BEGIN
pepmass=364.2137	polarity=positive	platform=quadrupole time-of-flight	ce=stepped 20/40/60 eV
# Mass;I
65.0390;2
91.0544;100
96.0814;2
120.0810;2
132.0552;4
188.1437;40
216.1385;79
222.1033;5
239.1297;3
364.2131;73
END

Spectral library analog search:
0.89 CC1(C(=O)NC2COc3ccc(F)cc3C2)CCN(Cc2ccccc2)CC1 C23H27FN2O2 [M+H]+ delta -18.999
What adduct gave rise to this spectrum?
[M+H]+
State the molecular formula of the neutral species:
C21H25N5O
Report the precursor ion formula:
C21H26N5O+
What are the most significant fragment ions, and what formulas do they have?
239.1297 C14H15N4+; 216.1385 C14H18NO+; 188.1437 C13H18N+; 132.0552 C7H6N3+; 91.0544 C7H7+
Elucidated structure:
n1cccc2nc(CNC(=O)C3(C)CCN(Cc4ccccc4)CC3)[nH]c12
